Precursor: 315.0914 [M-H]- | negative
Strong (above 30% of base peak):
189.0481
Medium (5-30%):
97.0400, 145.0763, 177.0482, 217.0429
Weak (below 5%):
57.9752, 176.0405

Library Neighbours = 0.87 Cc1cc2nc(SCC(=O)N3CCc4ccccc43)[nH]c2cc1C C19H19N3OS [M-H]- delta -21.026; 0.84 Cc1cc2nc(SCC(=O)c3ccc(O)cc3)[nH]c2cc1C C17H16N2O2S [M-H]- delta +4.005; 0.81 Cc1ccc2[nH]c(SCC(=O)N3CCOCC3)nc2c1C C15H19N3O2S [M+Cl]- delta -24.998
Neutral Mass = 316.0994
Formula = C15H16N4O2S
Smiles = Cc1cc(NC(=O)CSc2nc3cc(C)c(C)cc3[nH]2)no1
Instrument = Orbitrap ID-X
Collision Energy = 60% (normalized)
